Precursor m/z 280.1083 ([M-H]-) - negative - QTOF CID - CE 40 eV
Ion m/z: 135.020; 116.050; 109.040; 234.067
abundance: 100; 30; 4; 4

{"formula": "C16H15N3O2", "groups": "amide, benzene ring, pyridine, indole", "smiles": "CCn1c(C(=O)Nc2cnccc2O)cc2ccccc21"}
